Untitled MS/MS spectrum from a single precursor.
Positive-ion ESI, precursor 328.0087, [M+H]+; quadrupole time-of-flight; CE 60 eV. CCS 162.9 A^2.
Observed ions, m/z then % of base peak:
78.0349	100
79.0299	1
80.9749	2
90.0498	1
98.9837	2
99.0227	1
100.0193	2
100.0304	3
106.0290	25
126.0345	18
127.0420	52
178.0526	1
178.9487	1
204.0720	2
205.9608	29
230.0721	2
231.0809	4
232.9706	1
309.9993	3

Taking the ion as [M+H]+, the neutral mass is 328.0087 - 1.0073 = 327.0014 Da.
Elemental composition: C15H10BrN3O, +2.1 ppm, RDBE 12.
The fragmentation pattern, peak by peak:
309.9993 C15H9BrN3+, loss of water (H2O)
231.0809 C15H9N3+, loss of BrH2O
205.9608 C9H5BrN+, loss of C6H6N2O
127.0420 C9H5N+, loss of C6H6BrN2O
126.0345 C9H4N+, loss of C6H7BrN2O
106.0290 C6H4NO+, loss of C9H7BrN2
78.0349 C5H4N+, loss of C10H7BrN2O
Candidate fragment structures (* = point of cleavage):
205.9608 *c1ccc(Br)c2cccnc12
127.0420 *c1ccc(*)c2ncccc12
126.0345 *c1ccc(*)c2ncccc12
106.0290 *C(=O)c1cccnc1
Pretty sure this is N-(5-bromoquinolin-8-yl)pyridine-3-carboxamide, C15H10BrN3O, SMILES O=C(Nc1ccc(Br)c2cccnc12)c1cccnc1.
